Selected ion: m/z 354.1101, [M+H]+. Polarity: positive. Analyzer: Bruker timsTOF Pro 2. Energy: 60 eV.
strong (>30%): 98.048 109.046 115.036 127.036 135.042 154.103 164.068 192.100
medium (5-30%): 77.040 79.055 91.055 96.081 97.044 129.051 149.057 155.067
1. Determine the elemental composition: C13H18F3N3O3S
2. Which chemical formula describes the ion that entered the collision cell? C13H19F3N3O3S+
3. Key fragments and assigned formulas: 192.100 C9H13F3N+, 164.068 C7H9F3N+, 135.042 C6H6F3+, 127.036 C7H5F2+, 115.036 C6H5F2+
4. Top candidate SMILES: Cc1onc(N)c1S(=O)(=O)N1CCC(C(F)(F)F)C2(CCC2)C1
